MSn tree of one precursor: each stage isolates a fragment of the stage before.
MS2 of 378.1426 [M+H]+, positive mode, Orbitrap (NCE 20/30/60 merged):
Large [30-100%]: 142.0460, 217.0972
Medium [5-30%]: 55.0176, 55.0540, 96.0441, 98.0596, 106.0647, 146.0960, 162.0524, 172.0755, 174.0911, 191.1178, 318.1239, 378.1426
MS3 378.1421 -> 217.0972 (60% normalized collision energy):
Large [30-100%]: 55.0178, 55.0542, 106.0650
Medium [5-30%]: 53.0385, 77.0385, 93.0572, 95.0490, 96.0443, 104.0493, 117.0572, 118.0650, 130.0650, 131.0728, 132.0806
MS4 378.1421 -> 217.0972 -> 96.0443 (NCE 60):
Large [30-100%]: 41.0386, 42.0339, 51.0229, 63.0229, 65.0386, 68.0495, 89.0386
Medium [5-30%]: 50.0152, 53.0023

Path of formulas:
C19H19F3N3O2+ -(C7H6F3N)-> C12H13N2O2+ -(C7H7NO)-> C5H6NO+
Formula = C19H18F3N3O2
Smiles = O=C(NCC1CC(=O)N(c2ccccc2)C1)Nc1ccccc1C(F)(F)F
